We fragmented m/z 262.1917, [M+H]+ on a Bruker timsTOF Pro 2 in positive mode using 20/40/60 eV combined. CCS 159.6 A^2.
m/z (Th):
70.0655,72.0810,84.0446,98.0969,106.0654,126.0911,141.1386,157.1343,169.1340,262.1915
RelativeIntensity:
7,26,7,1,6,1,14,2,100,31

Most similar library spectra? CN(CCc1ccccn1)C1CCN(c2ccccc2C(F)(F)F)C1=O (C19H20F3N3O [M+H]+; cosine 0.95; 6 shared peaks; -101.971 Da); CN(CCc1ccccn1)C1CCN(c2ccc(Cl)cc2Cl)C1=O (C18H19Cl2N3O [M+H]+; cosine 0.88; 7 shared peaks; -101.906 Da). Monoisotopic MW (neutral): 261.1841. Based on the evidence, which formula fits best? C15H23N3O. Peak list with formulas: 169.1340 C9H17N2O+, 141.1386 C8H17N2+, 84.0446 C4H6NO+, 72.0810 C4H10N+, 70.0655 C4H8N+. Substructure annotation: lactam; tertiary amine; pyridine. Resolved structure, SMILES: CC(C)N1CCC(N(C)CCc2ccccn2)C1=O.
